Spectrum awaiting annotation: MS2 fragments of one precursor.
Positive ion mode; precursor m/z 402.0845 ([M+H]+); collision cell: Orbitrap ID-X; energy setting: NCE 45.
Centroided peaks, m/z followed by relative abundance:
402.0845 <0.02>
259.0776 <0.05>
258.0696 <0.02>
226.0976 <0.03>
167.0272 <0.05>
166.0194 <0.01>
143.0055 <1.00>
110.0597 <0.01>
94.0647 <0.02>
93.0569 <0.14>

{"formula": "C20H17ClFN3OS", "smiles": "O=c1nc(SCc2c(F)cccc2Cl)c2c(n1Cc1ccccn1)CCC2"}
